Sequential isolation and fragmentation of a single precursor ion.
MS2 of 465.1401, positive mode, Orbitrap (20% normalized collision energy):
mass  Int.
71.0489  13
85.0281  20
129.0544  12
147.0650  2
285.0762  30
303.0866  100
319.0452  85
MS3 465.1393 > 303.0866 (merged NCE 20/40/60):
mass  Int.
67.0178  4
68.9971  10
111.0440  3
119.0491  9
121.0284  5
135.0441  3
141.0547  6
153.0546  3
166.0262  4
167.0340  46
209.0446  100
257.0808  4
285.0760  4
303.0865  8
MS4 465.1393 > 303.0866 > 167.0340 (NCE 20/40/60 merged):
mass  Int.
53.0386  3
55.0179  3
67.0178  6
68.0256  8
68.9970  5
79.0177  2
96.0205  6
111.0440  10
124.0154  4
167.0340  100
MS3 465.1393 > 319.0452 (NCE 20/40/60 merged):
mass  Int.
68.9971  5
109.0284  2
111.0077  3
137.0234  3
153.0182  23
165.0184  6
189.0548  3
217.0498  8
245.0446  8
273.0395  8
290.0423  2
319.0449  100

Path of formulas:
C22H25O11+ -(C6H10O5)-> C16H15O6+ -(C8H8O2)-> C8H7O4+
1. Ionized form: [M+H]+
2. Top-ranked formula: C22H24O11
3. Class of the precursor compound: Carbohydrates and carbohydrate conjugates
4. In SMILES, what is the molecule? COc1cc(O)c2c(=O)cc(C3(O)C=CC(OC4OC(CO)C(O)C(O)C4O)C=C3)oc2c1
